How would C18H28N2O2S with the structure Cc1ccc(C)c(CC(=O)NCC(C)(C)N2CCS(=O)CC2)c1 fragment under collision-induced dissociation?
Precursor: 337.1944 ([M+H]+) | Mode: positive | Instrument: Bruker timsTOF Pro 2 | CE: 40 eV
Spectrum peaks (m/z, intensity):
72.0806 (50), 91.0534 (3), 91.0572 (4), 119.0866 (100), 119.0905 (14), 120.0498 (5), 127.0868 (5), 160.0771 (4), 200.0597 (28), 215.0822 (25), 218.1555 (9), 219.1528 (4)
